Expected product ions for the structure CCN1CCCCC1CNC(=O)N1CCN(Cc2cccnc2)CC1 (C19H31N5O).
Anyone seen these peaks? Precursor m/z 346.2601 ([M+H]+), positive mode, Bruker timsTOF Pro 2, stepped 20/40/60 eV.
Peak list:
72.0809 3
81.0702 3
85.0761 2
92.0497 8
94.0656 3
96.0810 3
98.0971 3
126.1284 12
141.1029 22
169.1344 100
178.1345 6
346.2605 42
